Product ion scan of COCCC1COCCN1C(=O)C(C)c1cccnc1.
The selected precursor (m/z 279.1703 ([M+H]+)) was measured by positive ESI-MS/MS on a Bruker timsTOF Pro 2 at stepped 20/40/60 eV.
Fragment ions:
- 30-100%: 106.0656 [C7H8N+], 247.1446 [C14H19N2O2+], 279.1708 [C15H23N2O3+]
- 5-30%: 77.0393 [C6H5+], 78.0347 [C5H4N+], 79.0421 [C5H5N+], 86.0607 [C4H8NO+], 134.0604 [C8H8NO+], 146.1179 [C7H16NO2+]
- 0-5%: 79.0549 [C6H7+], 114.0917 [C6H12NO+], 219.1131 [C12H15N2O2+]
